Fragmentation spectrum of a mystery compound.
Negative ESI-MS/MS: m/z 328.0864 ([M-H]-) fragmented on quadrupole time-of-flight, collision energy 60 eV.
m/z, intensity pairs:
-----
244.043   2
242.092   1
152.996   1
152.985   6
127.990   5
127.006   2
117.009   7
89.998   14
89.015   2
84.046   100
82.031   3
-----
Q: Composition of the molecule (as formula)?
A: C17H16ClN3O2
Q: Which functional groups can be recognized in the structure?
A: amide, lactam, benzene ring, pyridine, aryl chloride
Q: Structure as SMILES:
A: O=C(Nc1ccc(Cl)cn1)c1cccc(CN2CCCC2=O)c1
